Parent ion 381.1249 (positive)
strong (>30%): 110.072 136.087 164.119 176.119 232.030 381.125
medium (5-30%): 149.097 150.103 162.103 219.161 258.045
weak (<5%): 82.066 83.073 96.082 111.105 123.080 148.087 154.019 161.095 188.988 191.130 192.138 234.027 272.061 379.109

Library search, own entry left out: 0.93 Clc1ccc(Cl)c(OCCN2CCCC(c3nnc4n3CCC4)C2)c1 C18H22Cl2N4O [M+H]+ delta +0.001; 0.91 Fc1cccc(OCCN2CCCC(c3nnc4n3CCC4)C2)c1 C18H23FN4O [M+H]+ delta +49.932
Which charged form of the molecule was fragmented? [M+H]+
Provide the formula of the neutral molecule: C18H22Cl2N4O
Q: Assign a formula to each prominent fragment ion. 232.030 C10H12Cl2NO+, 176.119 C10H14N3+, 162.103 C9H12N3+, 136.087 C7H10N3+, 110.072 C5H8N3+
Name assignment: 1-[2-(2,4-dichlorophenoxy)ethyl]-3-{5H,6H,7H-pyrrolo[2,1-c][1,2,4]triazol-3-yl}piperidine
Top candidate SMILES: Clc1ccc(OCCN2CCCC(c3nnc4n3CCC4)C2)c(Cl)c1
Which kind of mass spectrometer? Bruker timsTOF Pro 2
Which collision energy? 40 eV
Collision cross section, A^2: 187.6
